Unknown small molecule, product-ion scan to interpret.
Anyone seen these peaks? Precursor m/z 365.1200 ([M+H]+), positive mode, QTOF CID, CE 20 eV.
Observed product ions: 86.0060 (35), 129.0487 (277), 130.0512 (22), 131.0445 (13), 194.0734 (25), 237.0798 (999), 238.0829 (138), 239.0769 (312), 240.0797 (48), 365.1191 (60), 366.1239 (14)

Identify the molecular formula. C17H21ClN4OS. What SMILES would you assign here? CN(Cc1nccs1)C(=O)NC1CCCN(c2ccccc2Cl)C1.
